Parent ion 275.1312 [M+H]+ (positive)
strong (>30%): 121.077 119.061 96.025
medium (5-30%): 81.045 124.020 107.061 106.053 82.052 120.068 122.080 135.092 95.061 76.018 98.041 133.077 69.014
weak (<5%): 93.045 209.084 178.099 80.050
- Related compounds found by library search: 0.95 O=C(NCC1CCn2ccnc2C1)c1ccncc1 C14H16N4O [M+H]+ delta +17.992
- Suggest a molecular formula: C14H15FN4O
- Main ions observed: 124.020 C6H3FNO+; 96.025 C5H3FN+; 81.045 C4H5N2+
- Groups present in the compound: amide; pyridine; imidazole; aryl fluoride
- Inferred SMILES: O=C(NCC1CCn2ccnc2C1)c1ccncc1F
- Instrument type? Bruker timsTOF Pro 2
- Energy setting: 60 eV
- Collision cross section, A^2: 161.5
